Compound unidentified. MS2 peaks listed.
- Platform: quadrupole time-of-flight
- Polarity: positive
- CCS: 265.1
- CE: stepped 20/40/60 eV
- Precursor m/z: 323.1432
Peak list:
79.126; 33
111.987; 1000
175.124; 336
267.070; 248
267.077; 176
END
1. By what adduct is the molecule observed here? [M+H]+
2. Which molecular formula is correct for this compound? C16H22N2O3S
3. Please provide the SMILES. CC(C)(C)OC(=O)C12CCCC1CN(C(=O)c1cscn1)C2
